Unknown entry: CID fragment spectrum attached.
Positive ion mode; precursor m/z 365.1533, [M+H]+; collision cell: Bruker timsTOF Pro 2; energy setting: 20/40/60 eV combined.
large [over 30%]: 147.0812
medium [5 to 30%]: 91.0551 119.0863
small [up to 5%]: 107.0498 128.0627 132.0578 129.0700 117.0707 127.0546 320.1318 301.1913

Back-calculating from [M+H]+, 365.1533 - 1.0073 yields a neutral mass of 364.1460 Da.
90 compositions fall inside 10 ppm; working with C18H24N2O4S (+0.9 ppm; RDBE 8).
Explained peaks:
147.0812 C10H11O+, loss of C8H14N2O3S
128.0627 C10H8+, loss of C8H17N2O4S
119.0863 C9H11+, loss of C9H14N2O4S
107.0498 C7H7O+, loss of C11H18N2O3S; hydroxybenzyl
91.0551 C7H7+, loss of C11H18N2O4S; benzyl/tropylium
Q: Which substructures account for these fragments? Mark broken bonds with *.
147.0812 *CCc1ccc2c(c1)CCO2
Everything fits 2-[2-(2,3-dihydro-1-benzofuran-5-yl)ethanesulfonyl]-octahydrocyclopenta[c]pyrrole-1-carboxamide, C18H24N2O4S, SMILES C1CC2CN(S(=O)(=O)CCc3ccc4c(c3)CCO4)C(C(N)=O)C2C1.
